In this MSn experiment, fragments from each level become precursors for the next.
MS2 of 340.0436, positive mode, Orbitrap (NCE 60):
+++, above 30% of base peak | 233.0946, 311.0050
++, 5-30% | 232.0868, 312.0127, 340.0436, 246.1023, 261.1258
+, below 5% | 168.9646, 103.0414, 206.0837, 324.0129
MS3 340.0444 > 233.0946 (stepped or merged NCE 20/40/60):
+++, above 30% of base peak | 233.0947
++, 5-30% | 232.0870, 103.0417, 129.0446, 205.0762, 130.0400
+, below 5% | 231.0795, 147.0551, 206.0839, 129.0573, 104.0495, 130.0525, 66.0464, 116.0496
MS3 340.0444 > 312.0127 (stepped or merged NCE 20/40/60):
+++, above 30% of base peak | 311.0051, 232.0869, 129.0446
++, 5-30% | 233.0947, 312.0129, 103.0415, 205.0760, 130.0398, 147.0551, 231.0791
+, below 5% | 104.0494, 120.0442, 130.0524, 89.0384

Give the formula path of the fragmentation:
C17H15BrN3+ -(C2H4Br)-> C15H11N3+
C17H15BrN3+ -(C2H4)-> C15H11BrN3+
1. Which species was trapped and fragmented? [M+H]+
2. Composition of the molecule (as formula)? C17H14BrN3
3. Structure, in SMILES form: C(C)n1c2ccccc2n2cc(-c3ccc(Br)cc3)nc12
